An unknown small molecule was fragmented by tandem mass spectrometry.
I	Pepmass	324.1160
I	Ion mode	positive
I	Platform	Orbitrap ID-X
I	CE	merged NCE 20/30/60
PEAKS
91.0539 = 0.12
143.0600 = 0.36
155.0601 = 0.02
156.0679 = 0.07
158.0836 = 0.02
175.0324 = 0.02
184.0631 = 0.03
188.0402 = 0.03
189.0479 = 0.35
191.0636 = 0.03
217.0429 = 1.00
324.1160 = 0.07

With [M+H]+ as the ion type, we get M = 324.1160 - 1.0073 = 323.1087.
Accurate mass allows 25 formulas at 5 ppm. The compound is C18H17N3OS (-1.6 ppm, 12 rings plus double bonds).
Consistent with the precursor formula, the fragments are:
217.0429 C11H9N2OS+, loss of C7H9N
189.0479 C10H9N2S+, loss of C8H9NO
143.0600 C9H7N2+, loss of C9H11NOS
91.0539 C7H7+, loss of C11H11N3OS; benzyl/tropylium
We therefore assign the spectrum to Cc1nc2ccccc2nc1SCC(=O)NCc1ccccc1, a compound of formula C18H17N3OS.
